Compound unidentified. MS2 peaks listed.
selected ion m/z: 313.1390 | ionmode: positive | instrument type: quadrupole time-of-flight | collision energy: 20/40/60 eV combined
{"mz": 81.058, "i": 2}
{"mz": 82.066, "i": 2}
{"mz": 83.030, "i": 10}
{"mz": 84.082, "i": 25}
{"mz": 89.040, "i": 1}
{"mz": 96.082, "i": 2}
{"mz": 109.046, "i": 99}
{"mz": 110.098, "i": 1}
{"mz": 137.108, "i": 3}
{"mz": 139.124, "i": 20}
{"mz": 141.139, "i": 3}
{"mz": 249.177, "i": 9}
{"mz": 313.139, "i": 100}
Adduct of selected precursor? [M+H]+. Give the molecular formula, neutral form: C15H21FN2O2S. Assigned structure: CC1CN2CCCC2CN1S(=O)(=O)Cc1cccc(F)c1. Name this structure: 2-[(3-fluorophenyl)methanesulfonyl]-3-methyl-octahydropyrrolo[1,2-a]pyrazine.
